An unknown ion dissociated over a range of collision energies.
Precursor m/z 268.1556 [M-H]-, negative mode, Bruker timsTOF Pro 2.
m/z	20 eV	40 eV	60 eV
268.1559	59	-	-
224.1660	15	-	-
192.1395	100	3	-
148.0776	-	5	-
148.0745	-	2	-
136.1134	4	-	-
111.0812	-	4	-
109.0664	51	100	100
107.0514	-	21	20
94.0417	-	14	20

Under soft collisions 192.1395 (C12H18NO-) leads; under hard collisions 109.0664 (C7H9O-) leads.
- Proposed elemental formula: C14H23NO4
- Can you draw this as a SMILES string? C=C(C)CC(C)C(=O)N1CCC(COC)(C(=O)O)C1
